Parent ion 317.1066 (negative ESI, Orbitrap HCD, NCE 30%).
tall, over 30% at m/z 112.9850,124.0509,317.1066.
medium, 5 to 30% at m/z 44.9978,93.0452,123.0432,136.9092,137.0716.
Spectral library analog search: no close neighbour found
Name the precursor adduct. [M-H]-
Determine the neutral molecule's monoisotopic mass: 318.1150
Formula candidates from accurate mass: C12H22ClF3N2S (-1.7 ppm), C9H23ClN4O4S (+3.2 ppm), C15H18N4O2S (-3.7 ppm); 29 CHNOPSFCl formulas within 5 ppm
Determine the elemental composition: C15H18N4O2S
Identify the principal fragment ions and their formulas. 137.0716 C7H9N2O-; 124.0509 C5H6N3O-; 123.0432 C5H5N3O-; 93.0452 C5H5N2-
Functional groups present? amide; pyrrolidine; thiophene; pyrazole
Give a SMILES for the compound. c1sc(C(=O)N2CCC(n3cc(NC(C)=O)cn3)C2)cc1C
